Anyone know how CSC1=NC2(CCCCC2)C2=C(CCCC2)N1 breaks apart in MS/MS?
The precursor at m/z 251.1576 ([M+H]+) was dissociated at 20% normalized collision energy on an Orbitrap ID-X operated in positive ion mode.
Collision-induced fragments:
minor, below 5%: [234.1308 [C14H20NS+]]
moderate, 5-30%: [203.1541 [C13H19N2+]]
major, above 30% of base peak: [251.1574 [C14H23N2S+]]
